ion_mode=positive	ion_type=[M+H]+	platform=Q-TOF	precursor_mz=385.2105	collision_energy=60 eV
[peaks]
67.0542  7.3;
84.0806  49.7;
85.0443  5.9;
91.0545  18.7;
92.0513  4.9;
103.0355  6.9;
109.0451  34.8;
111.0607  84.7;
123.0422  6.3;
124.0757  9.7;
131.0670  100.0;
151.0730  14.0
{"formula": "C20H27F3N2O2", "smiles": "COc1cccc(NC2CCN(C(=O)C3CCCCC3C(F)(F)F)CC2)c1", "name": "rac-N-(3-methoxyphenyl)-1-[(1R,2R)-2-(trifluoromethyl)cyclohexanecarbonyl]piperidin-4-amine"}
